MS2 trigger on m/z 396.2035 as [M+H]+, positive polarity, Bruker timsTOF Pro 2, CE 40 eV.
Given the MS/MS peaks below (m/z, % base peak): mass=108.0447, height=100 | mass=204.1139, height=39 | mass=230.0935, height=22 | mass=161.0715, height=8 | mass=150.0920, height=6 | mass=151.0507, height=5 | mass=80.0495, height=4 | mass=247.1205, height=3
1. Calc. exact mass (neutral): 395.1957
2. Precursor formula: C21H26N5O3+
3. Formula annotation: C21H25N5O3
4. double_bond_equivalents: 12
5. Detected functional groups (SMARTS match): aniline nitrogen; urea; benzene ring; pyridine; piperazine
6. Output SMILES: c1cccc2nc(N3CCN(C(=O)NCc4ccc(OCCC)nc4)CC3)oc12
7. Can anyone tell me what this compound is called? 4-(1,3-benzoxazol-2-yl)-N-[(6-propoxypyridin-3-yl)methyl]piperazine-1-carboxamide
